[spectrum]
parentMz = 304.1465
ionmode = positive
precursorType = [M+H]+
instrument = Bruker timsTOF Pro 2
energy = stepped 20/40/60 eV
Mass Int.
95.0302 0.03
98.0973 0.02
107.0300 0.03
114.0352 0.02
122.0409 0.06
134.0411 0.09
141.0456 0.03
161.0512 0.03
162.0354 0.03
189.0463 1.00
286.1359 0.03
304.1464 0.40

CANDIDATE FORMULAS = C17H22NO2P (+1.3 ppm), C16H18FN3O2 (+3.0 ppm), C16H21N3OS (-4.3 ppm), C11H21N5O3S (+8.9 ppm); 28 CHNOPSFCl formulas within 10 ppm
FORMULA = C16H18FN3O2
NEUTRAL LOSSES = H2O (water) to 286.1359
SMILES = CC1CC(O)CCN1C(=O)c1cnn(-c2ccccc2F)c1
